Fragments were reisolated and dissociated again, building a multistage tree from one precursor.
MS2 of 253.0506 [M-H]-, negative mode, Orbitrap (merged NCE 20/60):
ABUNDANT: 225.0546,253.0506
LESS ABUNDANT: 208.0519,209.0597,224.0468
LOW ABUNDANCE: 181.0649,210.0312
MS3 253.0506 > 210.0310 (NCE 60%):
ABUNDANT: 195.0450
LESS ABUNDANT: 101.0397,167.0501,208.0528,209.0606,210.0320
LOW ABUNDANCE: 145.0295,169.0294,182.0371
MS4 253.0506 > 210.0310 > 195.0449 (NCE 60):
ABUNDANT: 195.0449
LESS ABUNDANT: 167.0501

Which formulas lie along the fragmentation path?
C15H9O4- -(C2H3O)-> C13H6O3-
{"formula": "C15H10O4", "np_class": "Polyketides; Polycyclic aromatic polyketides", "smiles": "Cc1c(O)cc2c(c1O)C(=O)c1ccccc1C2=O", "name": "Rubiadin"}
